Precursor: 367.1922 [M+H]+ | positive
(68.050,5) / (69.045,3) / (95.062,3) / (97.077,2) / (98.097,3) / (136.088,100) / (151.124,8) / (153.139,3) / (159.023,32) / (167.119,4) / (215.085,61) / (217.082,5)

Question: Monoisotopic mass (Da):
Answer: 366.1838
Question: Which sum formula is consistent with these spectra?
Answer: C16H26N6O2S
Question: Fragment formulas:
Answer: 215.085 C9H15N2O2S+, 153.139 C9H17N2+, 151.124 C9H15N2+, 136.088 C7H10N3+, 68.050 C4H6N+
Question: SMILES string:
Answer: Cc1nc2n(n1)CCCC2NS(=O)(=O)c1c(C)nn(CC(C)C)c1C
Question: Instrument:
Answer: Bruker timsTOF Pro 2
Question: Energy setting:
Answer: 40 eV
Question: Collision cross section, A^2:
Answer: 190.0
